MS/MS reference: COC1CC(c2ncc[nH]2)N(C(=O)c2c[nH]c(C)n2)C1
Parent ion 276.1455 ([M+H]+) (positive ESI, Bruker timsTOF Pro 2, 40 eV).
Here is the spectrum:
mz|height|annotation
68.0496|87|C4H6N+
69.0443|185|C3H5N2+
78.0334|56|C5H4N+
81.0447|61|C4H5N2+
95.0614|30|C5H7N2+
100.0761|108|C5H10NO+
107.0606|40|C6H7N2+
109.0400|1000|C5H5N2O+
119.0607|920|C7H7N2+
136.0874|37|C7H10N3+
164.0817|33|C8H10N3O+
Ion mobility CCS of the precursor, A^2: 163.6
